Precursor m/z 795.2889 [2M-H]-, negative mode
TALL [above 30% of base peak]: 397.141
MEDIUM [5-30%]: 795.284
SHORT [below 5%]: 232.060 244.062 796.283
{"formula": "C21H22N2O6", "smiles": "COc1ccc(N2CC(C(=O)NCc3cccc(C(=O)O)c3)CC2=O)cc1OC", "instrument": "Bruker timsTOF Pro 2", "collision_energy": "20 eV", "ccs": "275.7"}
